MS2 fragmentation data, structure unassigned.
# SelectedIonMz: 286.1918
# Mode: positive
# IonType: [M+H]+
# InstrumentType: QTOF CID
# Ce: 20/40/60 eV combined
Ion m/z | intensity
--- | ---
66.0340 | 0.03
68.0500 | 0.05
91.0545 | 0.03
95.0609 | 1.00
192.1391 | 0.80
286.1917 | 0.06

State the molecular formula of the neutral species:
C17H23N3O
Translate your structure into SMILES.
Cc1n[nH]cc1CNCC1CCCOC1c1ccccc1
